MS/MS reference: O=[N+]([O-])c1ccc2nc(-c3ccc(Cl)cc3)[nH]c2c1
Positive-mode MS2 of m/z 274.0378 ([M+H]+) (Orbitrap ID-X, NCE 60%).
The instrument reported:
Tall (>30%): 228.0450 [C13H9ClN2+]
Medium (5-30%): 193.0761 [C13H9N2+] / 227.0373 [C13H8ClN2+] / 260.0348
Short (<5%): 166.0653 / 91.0416
